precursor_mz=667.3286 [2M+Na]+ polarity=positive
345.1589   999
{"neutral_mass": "322.1693", "formula": "C17H23FN2O3", "instrument": "Bruker timsTOF Pro 2", "collision_energy": "60 eV", "ccs": "259.8"}
